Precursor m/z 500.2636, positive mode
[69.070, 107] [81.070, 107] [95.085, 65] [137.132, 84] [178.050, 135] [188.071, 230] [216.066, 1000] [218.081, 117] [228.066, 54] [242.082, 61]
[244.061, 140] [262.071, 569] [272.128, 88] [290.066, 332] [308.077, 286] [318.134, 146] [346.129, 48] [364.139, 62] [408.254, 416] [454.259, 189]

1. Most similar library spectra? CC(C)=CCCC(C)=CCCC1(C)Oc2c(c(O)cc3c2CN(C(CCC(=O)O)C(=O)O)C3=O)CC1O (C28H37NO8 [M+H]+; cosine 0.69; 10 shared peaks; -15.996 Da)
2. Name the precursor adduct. [M+H]+
3. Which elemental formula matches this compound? C28H37NO7
4. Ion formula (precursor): C28H38NO7+
5. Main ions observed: 408.254 C26H34NO3+, 262.071 C13H12NO5+, 216.066 C12H10NO3+
6. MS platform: Orbitrap ID-X
7. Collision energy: NCE 20/30/60 merged
